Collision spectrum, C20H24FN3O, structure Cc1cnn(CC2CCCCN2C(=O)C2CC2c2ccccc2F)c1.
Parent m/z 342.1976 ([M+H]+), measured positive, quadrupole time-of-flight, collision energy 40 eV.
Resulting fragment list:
MZ: [260.1453,98.0969,135.0610,163.0560,145.0454,109.0453,115.0547]
h: [999,222,147,141,91,24,23]
ann: ["C16H19FNO+","C6H12N+","C9H8F+","C10H8FO+","C10H6F+","C7H6F+","C9H7+"]
